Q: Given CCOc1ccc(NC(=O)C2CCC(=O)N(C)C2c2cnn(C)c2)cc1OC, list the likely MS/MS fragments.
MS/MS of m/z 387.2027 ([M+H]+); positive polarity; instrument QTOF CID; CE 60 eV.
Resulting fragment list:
94.066	24
95.061	15
119.061	51
121.076	93
124.087	100
133.076	30
135.056	39
135.092	15
147.056	44
161.048	15
174.055	23
176.071	24
189.043	16
204.066	47
232.098	21
282.087	15
CCS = 197.5
